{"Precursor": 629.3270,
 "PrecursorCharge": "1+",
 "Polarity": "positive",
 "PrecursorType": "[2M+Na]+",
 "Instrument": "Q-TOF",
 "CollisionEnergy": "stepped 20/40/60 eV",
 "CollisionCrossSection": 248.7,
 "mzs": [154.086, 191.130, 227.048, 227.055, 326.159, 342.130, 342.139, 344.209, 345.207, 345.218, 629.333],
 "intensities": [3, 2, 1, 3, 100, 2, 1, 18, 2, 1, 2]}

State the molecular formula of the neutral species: C15H21N5O2. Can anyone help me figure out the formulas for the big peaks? 326.159 C15H21N5NaO2+; 227.055 C11H7N4O2+. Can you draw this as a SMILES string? CCN(C(=O)CCc1nc2c(cnn2C)c(=O)[nH]1)C1CCC1.
